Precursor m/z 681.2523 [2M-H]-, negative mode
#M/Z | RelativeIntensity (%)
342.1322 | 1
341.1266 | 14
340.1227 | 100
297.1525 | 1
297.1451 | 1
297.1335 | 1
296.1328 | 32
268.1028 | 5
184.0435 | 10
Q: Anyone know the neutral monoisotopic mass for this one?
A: 341.1297
Q: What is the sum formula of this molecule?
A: C16H23NO5S
Q: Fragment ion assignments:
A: 340.1227 C16H22NO5S-; 296.1328 C15H22NO3S-; 184.0435 C8H10NO2S-
Q: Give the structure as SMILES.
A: Cc1ccc(S(=O)(=O)NCCCC2(O)CCC2)c(C)c1C(=O)O
Q: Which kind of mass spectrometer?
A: Bruker timsTOF Pro 2
Q: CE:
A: 40 eV
Q: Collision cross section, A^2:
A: 246.4
